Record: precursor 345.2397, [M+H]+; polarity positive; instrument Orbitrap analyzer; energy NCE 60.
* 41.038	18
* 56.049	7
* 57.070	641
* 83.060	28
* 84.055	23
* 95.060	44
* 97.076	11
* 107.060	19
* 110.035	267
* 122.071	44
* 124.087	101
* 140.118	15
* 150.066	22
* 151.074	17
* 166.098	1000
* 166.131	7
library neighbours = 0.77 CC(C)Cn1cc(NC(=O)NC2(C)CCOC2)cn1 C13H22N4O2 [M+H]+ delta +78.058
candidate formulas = C18H28N6O (-0.1 ppm), C10H30ClFN10 (-0.9 ppm), C18H36N2S2 (+1.3 ppm), C15H29FN6O2 (-3.4 ppm), C13H28F4N6 (+3.7 ppm); 10 CHNOPSFCl formulas within 5 ppm
formula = C18H28N6O
smiles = Cc1nccc(CNC(=O)Nc2cc(C(C)(C)C)nn2C(C)(C)C)n1
